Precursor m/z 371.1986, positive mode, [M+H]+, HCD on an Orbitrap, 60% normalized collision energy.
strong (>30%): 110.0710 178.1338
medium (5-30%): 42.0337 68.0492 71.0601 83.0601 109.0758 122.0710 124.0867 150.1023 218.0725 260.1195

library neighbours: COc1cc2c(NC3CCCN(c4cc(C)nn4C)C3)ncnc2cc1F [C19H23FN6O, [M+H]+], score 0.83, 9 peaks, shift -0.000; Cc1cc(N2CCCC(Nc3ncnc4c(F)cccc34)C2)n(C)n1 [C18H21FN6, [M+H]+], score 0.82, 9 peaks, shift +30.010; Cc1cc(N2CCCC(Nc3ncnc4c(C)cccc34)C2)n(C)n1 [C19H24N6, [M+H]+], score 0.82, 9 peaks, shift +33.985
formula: C19H23FN6O
precursor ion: C19H24FN6O+
groups: methoxy, benzene ring, piperidine, pyrazole, pyrimidine, aryl fluoride
smiles: COc1ccc2c(NC3CCCN(c4cc(C)nn4C)C3)ncnc2c1F
